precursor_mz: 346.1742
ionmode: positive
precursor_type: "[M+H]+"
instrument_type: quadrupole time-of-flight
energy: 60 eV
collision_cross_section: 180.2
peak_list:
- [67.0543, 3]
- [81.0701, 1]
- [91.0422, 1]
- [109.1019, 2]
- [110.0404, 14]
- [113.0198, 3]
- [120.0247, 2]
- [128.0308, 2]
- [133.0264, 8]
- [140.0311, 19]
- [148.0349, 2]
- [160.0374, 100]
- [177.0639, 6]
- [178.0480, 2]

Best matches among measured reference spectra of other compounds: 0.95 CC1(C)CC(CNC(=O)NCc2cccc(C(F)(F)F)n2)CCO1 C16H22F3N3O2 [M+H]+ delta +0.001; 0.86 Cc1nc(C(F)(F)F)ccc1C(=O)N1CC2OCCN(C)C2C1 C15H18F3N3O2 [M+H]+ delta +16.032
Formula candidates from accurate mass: C12H28ClN3O6 (+0.8 ppm), C16H22F3N3O2 (+1.5 ppm), C10H27N5O6S (-3.7 ppm), C10H25ClFN7O3 (-6.4 ppm); 48 CHNOPSFCl formulas within 10 ppm
Elemental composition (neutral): C16H22F3N3O2
Write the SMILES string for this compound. O=C(NCc1cccc(C(F)(F)F)n1)NC(CO)C1CCCCC1
